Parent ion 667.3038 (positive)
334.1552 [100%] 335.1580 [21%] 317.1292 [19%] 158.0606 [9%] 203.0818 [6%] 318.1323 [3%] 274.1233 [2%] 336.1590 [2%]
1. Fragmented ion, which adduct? [2M+H]+
2. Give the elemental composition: C20H19N3O2
3. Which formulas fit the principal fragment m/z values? 334.1552 C20H20N3O2+; 317.1292 C20H17N2O2+; 158.0606 C10H8NO+
4. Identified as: 2-(1-methyl-1H-indole-3-carbonyl)-1,2,3,4-tetrahydroisoquinoline-5-carboxamide
5. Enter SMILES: Cn1cc(C(=O)N2CCc3c(cccc3C(N)=O)C2)c2ccccc21
6. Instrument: Bruker timsTOF Pro 2
7. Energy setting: 40 eV
8. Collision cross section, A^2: 243.2
